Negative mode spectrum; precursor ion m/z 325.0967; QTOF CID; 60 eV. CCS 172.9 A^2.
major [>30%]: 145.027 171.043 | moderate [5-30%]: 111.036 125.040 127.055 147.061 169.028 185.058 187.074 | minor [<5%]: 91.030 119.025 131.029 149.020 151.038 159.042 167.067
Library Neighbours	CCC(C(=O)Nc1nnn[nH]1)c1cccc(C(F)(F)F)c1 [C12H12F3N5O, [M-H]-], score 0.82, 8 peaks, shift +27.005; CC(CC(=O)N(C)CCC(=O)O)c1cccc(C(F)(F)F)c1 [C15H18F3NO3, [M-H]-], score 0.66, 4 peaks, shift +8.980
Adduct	[M-H]-
Candidate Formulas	C16H14F4N2O (-0.8 ppm), C13H21ClF2N2OS (+2.6 ppm), C18H18ClF3 (-2.9 ppm), C11H12F2N8O2 (-3.5 ppm), C16H20ClFN2S (+6.1 ppm); 63 CHNOPSFCl formulas within 10 ppm
Formula	C16H14F4N2O
Fragments	171.043 C9H6F3-, 145.027 C7H4F3-, 125.040 C10H5-
Smiles	CCC(C(=O)Nc1ccncc1F)c1cccc(C(F)(F)F)c1
